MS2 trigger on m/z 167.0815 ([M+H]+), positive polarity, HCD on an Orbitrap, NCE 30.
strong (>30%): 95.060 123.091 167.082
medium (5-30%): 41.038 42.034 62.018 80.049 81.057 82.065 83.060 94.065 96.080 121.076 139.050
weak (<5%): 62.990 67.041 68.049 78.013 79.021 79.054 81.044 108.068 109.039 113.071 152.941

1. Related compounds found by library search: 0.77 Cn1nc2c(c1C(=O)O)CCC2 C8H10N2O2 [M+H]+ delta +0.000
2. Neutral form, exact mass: 166.0742
3. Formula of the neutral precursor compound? C8H10N2O2
4. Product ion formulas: 123.091 C7H11N2+; 95.060 C5H7N2+; 83.060 C4H7N2+
5. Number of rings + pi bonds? 5
6. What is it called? 4-cyclopropyl-1-methyl-1H-pyrazole-5-carboxylic acid
7. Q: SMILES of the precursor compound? Cn1ncc(C2CC2)c1C(=O)O
